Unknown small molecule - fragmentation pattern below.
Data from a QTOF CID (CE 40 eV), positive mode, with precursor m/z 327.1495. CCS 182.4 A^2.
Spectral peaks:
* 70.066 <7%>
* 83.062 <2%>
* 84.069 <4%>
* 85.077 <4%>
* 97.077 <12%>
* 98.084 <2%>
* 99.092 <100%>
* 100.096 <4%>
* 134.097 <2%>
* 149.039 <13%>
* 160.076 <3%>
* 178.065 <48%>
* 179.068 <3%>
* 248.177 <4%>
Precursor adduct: [M+H]+. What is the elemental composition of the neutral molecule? C14H22N4O3S. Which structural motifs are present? amide, tertiary amine, sulfonamide, benzene ring, piperazine. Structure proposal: Cc1cc(C)cc(NC(=O)CN2CCN(S(N)(=O)=O)CC2)c1. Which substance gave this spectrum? N-(3,5-dimethylphenyl)-2-(4-sulfamoylpiperazin-1-yl)acetamide.
